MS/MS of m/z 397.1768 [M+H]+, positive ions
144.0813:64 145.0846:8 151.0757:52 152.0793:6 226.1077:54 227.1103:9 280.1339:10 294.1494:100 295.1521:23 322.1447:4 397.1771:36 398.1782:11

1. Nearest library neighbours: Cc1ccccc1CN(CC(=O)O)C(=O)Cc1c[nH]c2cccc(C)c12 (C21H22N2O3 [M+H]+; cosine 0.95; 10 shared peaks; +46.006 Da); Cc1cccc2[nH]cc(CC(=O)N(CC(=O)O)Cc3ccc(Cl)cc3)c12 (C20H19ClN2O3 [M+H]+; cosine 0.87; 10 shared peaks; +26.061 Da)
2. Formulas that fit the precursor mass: C22H24N2O5 (+2.5 ppm), C18H30ClFO6 (-5.0 ppm), C15H27ClF2N6S (+5.2 ppm), C11H26ClN10O2P (+7.3 ppm), C12H25ClF4N6O2 (+8.0 ppm); 115 CHNOPSFCl formulas within 10 ppm
3. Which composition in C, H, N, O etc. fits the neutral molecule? C22H24N2O5
4. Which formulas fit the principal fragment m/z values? 226.1077 C11H16NO4+; 151.0757 C9H11O2+; 144.0813 C10H10N+
5. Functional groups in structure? carboxylic acid, amide, methoxy, benzene ring, indole
6. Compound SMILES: COc1cc(CN(CC(=O)O)C(=O)Cc2c[nH]c3cccc(C)c23)cc(OC)c1
7. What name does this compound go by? 2-{N-[(3,5-dimethoxyphenyl)methyl]-2-(4-methyl-1H-indol-3-yl)acetamido}acetic acid
8. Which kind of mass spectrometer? Bruker timsTOF Pro 2
9. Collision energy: 20 eV
10. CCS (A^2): 198.3
